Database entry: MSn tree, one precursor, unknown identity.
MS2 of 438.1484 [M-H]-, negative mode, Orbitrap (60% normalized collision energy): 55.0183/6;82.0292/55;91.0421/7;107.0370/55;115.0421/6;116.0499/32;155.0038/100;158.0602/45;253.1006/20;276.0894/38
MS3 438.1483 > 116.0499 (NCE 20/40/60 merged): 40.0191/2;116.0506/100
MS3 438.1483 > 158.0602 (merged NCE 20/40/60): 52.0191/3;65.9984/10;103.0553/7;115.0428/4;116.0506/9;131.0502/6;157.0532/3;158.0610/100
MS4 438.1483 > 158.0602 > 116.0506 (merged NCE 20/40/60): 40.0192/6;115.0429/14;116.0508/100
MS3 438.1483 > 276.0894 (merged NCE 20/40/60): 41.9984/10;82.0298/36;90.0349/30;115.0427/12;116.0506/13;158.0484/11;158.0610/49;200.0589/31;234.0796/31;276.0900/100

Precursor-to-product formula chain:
C23H24N3O4S- -(C15H18N2O4S)-> C8H6N-
C23H24N3O4S- -(C6H12NO2S)-> C17H12N2O2-
Molecular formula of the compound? C23H25N3O4S. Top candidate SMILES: Cc1onc(-c2ccccc2)c1C(=O)Nc1ccc(S(=O)(=O)N2CCC(C)CC2)cc1.
